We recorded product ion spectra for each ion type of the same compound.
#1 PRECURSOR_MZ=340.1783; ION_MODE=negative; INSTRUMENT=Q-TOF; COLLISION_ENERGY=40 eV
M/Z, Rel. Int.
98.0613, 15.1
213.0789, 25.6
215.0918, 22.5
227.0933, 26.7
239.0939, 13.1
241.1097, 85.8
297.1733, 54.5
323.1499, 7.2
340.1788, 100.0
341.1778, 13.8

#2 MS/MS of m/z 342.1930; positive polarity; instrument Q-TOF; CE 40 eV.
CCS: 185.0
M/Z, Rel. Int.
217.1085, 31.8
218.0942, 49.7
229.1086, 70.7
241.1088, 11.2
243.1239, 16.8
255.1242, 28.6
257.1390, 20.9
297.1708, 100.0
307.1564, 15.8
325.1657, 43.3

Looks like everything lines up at 341.1856 from 340.1783 as [M-H]-, 341.1857 from 342.1930 as [M+H]+ neutral.
1. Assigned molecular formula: C18H23N5O2
2. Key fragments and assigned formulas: from the [M-H]- precursor, 297.1733 C17H21N4O-, 241.1097 C13H13N4O-, 227.0933 C12H11N4O-, 213.0789 C11H9N4O-, 98.0613 C5H8NO-
3. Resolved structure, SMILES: Cc1nc(-c2ccc(N3CC(C(N)=O)CCC3C)nc2)[nH]c(=O)c1C
